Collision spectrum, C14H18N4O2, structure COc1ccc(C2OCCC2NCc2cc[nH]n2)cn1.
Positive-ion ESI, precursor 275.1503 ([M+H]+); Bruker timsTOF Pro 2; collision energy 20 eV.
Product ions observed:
+++ >30%: 150.055 [C8H8NO2+], 165.103 [C9H13N2O+], 178.087 [C10H12NO2+], 245.140 [C13H17N4O+], 257.140 [C14H17N4O+], 275.151 [C14H19N4O2+]
++ 5-30%: 81.045 [C4H5N2+], 122.061 [C7H8NO+], 148.076 [C9H10NO+], 150.091 [C9H12NO+], 160.076 [C10H10NO+], 164.095 [C9H12N2O+], 176.095 [C10H12N2O+], 177.103 [C10H13N2O+], 189.103 [C11H13N2O+], 194.105 [C10H14N2O2+], 195.112 [C10H15N2O2+], 202.099, 228.113 [C13H14N3O+], 240.114 [C14H14N3O+]
CCS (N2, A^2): 163.8
